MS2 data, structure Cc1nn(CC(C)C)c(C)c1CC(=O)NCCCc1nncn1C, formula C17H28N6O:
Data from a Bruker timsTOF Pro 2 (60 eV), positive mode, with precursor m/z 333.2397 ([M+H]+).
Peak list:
(68.0508 4) (C4H6N+)
(109.0766 100) (C6H9N2+)
(124.0873 44) (C6H10N3+)
(165.1391 6) (C10H17N2+)
CCS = 189.4
